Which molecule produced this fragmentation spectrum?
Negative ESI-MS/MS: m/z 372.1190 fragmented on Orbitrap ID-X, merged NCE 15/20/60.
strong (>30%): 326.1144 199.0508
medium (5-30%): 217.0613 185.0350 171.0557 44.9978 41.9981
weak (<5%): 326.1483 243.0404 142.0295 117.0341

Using [M+HCOO]-, the arithmetic 372.1190 - 44.9982 gives 327.1208 Da for M.
Formula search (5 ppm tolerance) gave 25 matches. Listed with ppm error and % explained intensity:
C13H21F3NO3P -1.0 ppm, 98%
C9H21N5O6S -1.4 ppm, 85%
C14H21ClF3NO2 -1.5 ppm, 92%
C15H19F2N3OS -2.7 ppm, 99%
C17H17N3O4 -3.4 ppm, 99%
Parsimony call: C17H17N3O4 (-3.4 ppm, RDBE 11) beats C15H19F2N3OS, which covers the fragments equally but needs more heteroatom kinds.
Peak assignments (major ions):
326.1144 C17H16N3O4-, loss of formic acid from the adduct (CH2O2)
199.0508 C11H7N2O2-, loss of C7H11NO4
185.0350 C10H5N2O2-, loss of C8H13NO4
171.0557 C10H7N2O-, loss of C8H11NO5
41.9981 CNO-, loss of C17H18N2O5; cyanate
Pieces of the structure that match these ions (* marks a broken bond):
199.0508 *Cn1cnc2c(oc3ccccc32)c1=O
185.0350 *n1cnc2c(oc3ccccc32)c1=O
It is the C17H17N3O4 compound drawn as O=C(Cn1cnc2c(oc3ccccc32)c1=O)NC1CCOCC1.
Remember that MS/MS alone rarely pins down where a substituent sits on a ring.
